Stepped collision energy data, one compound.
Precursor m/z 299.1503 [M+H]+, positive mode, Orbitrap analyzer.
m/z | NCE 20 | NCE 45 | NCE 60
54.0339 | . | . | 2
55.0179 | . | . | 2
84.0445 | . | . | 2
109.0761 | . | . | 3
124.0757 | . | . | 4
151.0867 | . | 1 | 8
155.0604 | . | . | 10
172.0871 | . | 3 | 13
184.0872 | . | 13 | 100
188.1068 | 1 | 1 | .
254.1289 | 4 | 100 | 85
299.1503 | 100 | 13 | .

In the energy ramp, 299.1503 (C16H19N4O2+) starts as the base peak and 184.0872 (C11H10N3+) ends as it.
Q: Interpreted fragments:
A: 254.1289 C15H16N3O+, 184.0872 C11H10N3+, 172.0871 C10H10N3+, 155.0604 C10H7N2+
Q: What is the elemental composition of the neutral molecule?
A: C16H18N4O2
Q: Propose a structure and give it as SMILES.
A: NC(=O)C1(O)CCN(c2ccnc(-c3ccccc3)n2)CC1
